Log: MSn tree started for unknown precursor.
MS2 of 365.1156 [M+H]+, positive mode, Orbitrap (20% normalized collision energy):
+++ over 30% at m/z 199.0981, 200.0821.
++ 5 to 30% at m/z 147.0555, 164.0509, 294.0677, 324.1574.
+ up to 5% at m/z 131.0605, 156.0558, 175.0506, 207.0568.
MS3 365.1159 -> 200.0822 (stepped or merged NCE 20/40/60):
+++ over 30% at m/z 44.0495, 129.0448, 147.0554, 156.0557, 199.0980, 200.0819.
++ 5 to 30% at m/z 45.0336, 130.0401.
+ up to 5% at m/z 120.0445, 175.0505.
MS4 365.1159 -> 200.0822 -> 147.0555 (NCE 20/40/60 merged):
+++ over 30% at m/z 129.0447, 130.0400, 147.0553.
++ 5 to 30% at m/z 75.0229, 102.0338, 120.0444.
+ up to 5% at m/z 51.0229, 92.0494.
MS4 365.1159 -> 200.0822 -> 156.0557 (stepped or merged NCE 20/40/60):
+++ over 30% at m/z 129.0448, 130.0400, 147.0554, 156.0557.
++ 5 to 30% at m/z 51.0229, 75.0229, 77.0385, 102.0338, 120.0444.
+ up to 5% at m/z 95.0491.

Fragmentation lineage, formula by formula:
C18H14FN6O2+ -(C7H4FN3O)-> C11H10N3O+ -(C3H3N)-> C8H7N2O+
C18H14FN6O2+ -(C7H4FN3O)-> C11H10N3O+ -(C2H4O)-> C9H6N3+
1. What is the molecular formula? C18H13FN6O2
2. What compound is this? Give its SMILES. O=C(NCCn1nnc2ccc(F)cc2c1=O)c1cnc2ccccc2n1
